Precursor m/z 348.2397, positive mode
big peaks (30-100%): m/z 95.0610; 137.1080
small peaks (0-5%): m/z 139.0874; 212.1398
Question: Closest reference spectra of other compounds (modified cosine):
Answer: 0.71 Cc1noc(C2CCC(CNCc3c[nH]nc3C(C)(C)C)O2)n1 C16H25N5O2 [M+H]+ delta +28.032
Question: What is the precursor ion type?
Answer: [M+H]+
Question: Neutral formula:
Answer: C18H29N5O2
Question: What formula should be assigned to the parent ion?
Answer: C18H30N5O2+
Question: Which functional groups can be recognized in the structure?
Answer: methoxy, secondary amine, pyrazole
Question: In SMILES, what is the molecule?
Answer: COCCn1cc(C2OCCC2NCc2cn(C(C)C)nc2C)cn1
Question: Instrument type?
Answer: Bruker timsTOF Pro 2
Question: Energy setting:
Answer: 40 eV
Question: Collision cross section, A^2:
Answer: 189.3
